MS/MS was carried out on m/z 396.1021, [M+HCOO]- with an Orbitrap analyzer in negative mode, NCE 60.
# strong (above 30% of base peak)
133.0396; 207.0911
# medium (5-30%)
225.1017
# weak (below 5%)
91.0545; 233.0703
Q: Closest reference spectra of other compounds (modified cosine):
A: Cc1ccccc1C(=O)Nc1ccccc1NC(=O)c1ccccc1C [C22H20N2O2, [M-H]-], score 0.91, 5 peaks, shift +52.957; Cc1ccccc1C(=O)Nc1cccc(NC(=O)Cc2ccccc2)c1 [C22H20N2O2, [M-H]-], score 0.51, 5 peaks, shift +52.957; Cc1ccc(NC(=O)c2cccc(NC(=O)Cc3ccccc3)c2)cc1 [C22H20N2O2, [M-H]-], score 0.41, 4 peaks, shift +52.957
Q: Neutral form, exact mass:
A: 351.1041
Q: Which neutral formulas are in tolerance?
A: C19H17N3O2S (-0.7 ppm), C11H19ClFN7OS (-1.5 ppm), C9H22ClN3O9 (-1.6 ppm), C11H16ClF2N7O2 (+4.8 ppm); 44 CHNOPSFCl formulas within 5 ppm
Q: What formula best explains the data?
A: C19H17N3O2S
Q: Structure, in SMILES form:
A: Cc1ccccc1C(=O)Nc1ccccc1NC(=O)Nc1cccs1
